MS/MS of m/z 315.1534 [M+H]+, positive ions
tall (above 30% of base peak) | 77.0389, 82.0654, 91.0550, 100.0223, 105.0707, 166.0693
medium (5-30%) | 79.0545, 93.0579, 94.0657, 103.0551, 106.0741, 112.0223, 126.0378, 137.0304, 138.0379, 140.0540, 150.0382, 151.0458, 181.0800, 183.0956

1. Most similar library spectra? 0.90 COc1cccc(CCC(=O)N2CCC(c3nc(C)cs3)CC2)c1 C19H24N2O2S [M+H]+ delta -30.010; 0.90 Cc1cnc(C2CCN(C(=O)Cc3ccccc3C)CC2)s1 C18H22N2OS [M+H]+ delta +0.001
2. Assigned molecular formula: C18H22N2OS
3. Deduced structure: Cc1csc(C2CCN(C(=O)CCc3ccccc3)CC2)n1
4. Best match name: 1-[4-(4-methyl-1,3-thiazol-2-yl)piperidin-1-yl]-3-phenylpropan-1-one
5. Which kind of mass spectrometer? Bruker timsTOF Pro 2
6. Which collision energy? 60 eV
7. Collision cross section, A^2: 166.4
